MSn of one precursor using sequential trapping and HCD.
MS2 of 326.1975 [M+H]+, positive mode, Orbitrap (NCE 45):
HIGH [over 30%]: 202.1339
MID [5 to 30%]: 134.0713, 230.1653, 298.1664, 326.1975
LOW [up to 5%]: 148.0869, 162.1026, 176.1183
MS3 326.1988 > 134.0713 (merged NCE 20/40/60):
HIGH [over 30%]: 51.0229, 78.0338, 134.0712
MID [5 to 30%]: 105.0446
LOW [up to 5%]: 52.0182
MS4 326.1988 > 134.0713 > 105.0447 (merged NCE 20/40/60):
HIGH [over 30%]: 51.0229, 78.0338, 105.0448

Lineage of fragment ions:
C18H24N5O+ -(C11H16N2O)-> C7H8N3+ -(CH3N)-> C6H5N2+
- Top-ranked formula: C18H23N5O
- Enter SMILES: c1cnc(OCC2CCN(c3cc(C4CCC4)ncn3)CC2)cn1
